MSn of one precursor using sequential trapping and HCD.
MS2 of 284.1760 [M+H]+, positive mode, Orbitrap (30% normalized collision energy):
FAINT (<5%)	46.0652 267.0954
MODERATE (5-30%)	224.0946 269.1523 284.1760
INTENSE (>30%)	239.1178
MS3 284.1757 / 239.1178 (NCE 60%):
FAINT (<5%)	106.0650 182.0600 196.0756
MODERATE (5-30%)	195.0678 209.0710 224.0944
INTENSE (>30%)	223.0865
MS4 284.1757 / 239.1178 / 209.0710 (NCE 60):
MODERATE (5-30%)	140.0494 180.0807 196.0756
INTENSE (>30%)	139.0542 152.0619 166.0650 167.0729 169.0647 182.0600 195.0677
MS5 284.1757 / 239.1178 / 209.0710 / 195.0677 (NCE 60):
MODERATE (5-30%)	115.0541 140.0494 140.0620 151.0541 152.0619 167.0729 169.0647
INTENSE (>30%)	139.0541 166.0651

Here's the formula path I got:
C17H22N3O+, minus C2H7N gives C15H15N2O+, minus C2H6 gives C13H9N2O+, minus N gives C13H9NO+
formula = C17H21N3O
class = Benzene and substituted derivatives / Biphenyls and derivatives
smiles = CN(C)C(=O)Nc1cccc(-c2ccc(N(C)C)cc2)c1
name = Atglistatin
